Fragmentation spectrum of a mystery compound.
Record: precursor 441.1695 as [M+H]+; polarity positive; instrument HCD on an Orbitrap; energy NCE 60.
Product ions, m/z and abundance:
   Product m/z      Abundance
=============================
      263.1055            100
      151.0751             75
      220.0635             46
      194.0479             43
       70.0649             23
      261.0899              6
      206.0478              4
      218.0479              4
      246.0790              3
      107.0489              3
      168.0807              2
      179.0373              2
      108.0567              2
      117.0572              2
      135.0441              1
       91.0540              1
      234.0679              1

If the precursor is [M+H]+, then M = 441.1695 - 1.0073 = 440.1622 Da.
Mass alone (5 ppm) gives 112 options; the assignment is C23H25ClN4O3, error +1.6 ppm, RDBE 13.
MS2 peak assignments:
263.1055 C13H16ClN4+, loss of C10H10O3
220.0635 C11H11ClN3+, loss of C12H15NO3
194.0479 C9H9ClN3+, loss of C14H17NO3
151.0751 C9H11O2+, loss of C14H15ClN4O
70.0649 C4H8N+, loss of C19H18ClN3O3
Which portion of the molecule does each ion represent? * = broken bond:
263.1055 *N1CCN(c2nccn2-c2cccc(Cl)c2)CC1
194.0479 *N(*)c1nccn1-c1cccc(Cl)c1
151.0751 *Cc1ccc(OC)c(OC)c1
It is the C23H25ClN4O3 compound drawn as COc1ccc(CC(=O)N2CCN(c3nccn3-c3cccc(Cl)c3)CC2)cc1OC.
